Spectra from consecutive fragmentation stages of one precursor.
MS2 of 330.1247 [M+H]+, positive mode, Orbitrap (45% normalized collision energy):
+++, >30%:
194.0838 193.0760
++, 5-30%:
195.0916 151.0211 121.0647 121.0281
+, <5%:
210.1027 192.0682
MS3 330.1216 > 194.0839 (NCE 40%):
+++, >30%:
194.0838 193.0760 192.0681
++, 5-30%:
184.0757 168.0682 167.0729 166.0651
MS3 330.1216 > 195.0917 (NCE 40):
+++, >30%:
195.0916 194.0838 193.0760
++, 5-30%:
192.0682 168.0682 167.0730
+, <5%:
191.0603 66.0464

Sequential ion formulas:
C20H16N3O2+ -(C7H6NO2)-> C13H10N2+
C20H16N3O2+ -(C7H5NO2)-> C13H11N2+
FORMULA: C20H15N3O2
SMILES: O=C(NNc1c2ccccc2nc2ccccc12)c1ccc(O)cc1
